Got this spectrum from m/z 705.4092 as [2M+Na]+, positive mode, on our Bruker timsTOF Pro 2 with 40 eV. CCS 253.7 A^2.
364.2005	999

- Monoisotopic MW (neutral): 341.2103
- Deduce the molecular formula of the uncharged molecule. C20H27N3O2
